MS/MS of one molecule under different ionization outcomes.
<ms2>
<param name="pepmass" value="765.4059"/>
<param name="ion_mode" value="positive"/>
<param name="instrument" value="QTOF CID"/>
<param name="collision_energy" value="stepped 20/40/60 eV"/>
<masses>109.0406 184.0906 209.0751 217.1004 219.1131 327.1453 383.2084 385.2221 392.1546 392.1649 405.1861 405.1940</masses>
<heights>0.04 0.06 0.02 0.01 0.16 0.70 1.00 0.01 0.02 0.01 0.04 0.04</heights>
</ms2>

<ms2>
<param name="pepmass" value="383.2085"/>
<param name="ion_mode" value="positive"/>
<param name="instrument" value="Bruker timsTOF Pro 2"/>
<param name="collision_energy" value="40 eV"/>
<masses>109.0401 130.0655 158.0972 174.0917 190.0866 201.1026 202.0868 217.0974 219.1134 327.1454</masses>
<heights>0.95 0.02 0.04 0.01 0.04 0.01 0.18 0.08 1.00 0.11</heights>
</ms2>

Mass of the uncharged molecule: 382.1993 from 765.4059 as [2M+H]+; 382.2012 from 383.2085 as [M+H]+.
formula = C21H26N4O3
fragments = from the [M+H]+ precursor, 327.1454 C17H19N4O3+; 219.1134 C12H15N2O2+; 217.0974 C12H13N2O2+; 202.0868 C12H12NO2+; 109.0401 C5H5N2O+
smiles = c1ccc2c(c1N1CCOC1=O)CCN(C(=O)c1cc(C)n(C(C)(C)C)n1)C2
name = 3-[2-(1-tert-butyl-5-methyl-1H-pyrazole-3-carbonyl)-1,2,3,4-tetrahydroisoquinolin-5-yl]-1,3-oxazolidin-2-one
